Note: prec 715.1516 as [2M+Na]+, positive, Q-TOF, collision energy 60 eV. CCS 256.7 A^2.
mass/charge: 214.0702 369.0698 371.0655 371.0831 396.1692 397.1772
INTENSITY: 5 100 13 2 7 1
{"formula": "C17H18N2O2S2", "precursor_ion": "C34H36N4NaO4S4+", "smiles": "c1ccsc1C(=O)N1CSCC1C(=O)Nc1ccc(C)cc1C"}
